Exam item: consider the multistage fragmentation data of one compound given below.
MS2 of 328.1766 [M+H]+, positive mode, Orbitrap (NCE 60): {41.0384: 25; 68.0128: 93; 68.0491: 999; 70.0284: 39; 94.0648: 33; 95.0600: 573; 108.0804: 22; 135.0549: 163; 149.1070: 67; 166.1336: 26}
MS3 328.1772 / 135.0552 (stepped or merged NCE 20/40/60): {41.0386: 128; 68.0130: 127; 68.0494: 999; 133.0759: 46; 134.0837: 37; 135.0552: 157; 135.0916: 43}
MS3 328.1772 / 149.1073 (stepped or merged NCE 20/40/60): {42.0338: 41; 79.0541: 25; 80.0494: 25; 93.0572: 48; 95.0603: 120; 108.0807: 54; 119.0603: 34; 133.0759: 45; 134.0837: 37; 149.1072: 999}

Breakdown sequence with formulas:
C17H22N5O2+, minus C10H15N3O gives C7H7N2O+
C17H22N5O2+, minus C8H9N3O2 gives C9H13N2+
{"formula": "C17H21N5O2", "smiles": "Cn1cc(CC2CCN(C(=O)c3cc(=O)[nH]c(C4CC4)n3)C2)cn1"}
